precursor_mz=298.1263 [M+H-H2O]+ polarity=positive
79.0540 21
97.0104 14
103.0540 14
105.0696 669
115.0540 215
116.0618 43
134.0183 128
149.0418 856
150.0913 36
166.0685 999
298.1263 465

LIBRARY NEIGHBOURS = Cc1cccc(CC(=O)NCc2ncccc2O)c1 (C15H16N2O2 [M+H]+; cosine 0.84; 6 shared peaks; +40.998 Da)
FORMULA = C18H21NO2S
PRECURSOR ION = C18H20NOS+
SMILES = Cc1cccc(CC(=O)NCC2(O)CCCc3sccc32)c1
INSTRUMENT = Orbitrap ID-X
COLLISION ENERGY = stepped or merged NCE 20/30/60
